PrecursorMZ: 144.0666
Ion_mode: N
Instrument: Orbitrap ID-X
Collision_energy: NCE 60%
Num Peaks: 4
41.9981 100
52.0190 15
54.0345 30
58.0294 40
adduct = [M-H]-
neutral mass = 145.0739
formula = C6H11NO3
precursor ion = C6H10NO3-
fragments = 58.0294 C2H4NO-, 54.0345 C3H4N-, 52.0190 C3H2N-, 41.9981 CNO-
rdbe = 2
class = Amino acids, peptides, and analogues
smiles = CC(=O)NCCCC(=O)O
name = 4-Acetamidobutyric acid
main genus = Homo
